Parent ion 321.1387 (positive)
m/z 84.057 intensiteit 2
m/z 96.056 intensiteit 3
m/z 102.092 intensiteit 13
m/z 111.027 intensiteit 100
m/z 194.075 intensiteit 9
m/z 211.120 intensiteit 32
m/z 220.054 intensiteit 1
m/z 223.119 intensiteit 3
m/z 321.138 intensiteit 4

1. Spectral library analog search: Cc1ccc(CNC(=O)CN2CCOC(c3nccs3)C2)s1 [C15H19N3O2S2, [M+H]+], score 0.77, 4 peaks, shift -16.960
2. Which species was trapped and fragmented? [M+H]+
3. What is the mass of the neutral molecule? 320.1307
4. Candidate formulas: C15H20N4O2S (+2.3 ppm), C10H18F2N8S (-9.0 ppm), C12H16N8O3 (-9.7 ppm); 50 CHNOPSFCl formulas within 10 ppm
5. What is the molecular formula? C15H20N4O2S
6. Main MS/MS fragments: 211.120 C9H15N4O2+; 194.075 C9H12N3S+; 111.027 C6H7S+; 102.092 C5H12NO+
7. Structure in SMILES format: C(c1ccc(C)s1)n1nccc1NC(=O)NCC1CCCO1
8. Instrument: Bruker timsTOF Pro 2
9. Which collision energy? 20 eV
10. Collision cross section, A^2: 176.6
